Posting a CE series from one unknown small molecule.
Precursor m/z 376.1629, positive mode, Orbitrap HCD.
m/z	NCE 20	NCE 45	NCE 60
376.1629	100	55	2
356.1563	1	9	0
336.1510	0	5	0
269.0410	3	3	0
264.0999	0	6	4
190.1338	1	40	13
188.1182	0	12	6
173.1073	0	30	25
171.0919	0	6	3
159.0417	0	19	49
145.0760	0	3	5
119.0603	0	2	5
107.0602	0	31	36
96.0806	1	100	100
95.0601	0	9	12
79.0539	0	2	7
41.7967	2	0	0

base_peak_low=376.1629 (C20H21F3N3O+); base_peak_high=96.0806 (C6H10N+)
Question: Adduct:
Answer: [M+H]+
Question: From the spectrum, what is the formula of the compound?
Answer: C20H20F3N3O
Question: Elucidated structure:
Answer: O=C(Cc1cccc(C(F)(F)F)c1)N1CCC2CN(c3ccccn3)CC21
